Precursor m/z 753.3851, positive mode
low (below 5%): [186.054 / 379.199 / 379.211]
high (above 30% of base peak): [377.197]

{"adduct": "[2M+H]+", "neutral_mass": "376.1899", "formula": "C22H24N4O2", "fragments": "377.197 C22H25N4O2+, 186.054 C11H8NO2+", "groups": "amide, benzene ring, pyridine, piperidine", "smiles": "O=C(Cc1cc2ccccc2[nH]c1=O)NCC1CCN(c2ccncc2)CC1", "name": "2-(2-oxo-1,2-dihydroquinolin-3-yl)-N-{[1-(pyridin-4-yl)piperidin-4-yl]methyl}acetamide", "instrument": "Bruker timsTOF Pro 2", "collision_energy": "20/40/60 eV combined", "ccs": "255.5"}
